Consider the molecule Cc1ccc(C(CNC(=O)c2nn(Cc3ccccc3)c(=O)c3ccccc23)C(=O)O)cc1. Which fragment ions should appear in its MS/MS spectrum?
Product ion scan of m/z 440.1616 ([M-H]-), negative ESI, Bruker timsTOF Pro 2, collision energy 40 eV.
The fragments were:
30-100%:
102.0352, 235.0882 [C15H11N2O-]
5-30%:
104.0505
0-5%:
132.0456 [C8H6NO-]
